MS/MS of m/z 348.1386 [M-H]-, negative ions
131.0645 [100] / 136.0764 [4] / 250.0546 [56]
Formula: C17H23N3O3S
Fragments: 250.0546 C12H12NO3S-, 136.0764 C8H10NO-, 131.0645 C5H11N2S-
Rdbe: 8
Groups: amide, lactam, thioether, benzene ring
Smiles: CCN=C1SC(C(=O)Nc2cccc(OCC)c2)CC(=O)N1CC
Name: N-(3-ethoxyphenyl)-3-ethyl-2-(ethylimino)-4-oxo-1,3-thiazinane-6-carboxamide
Instrument: Orbitrap ID-X
Collision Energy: NCE 20%
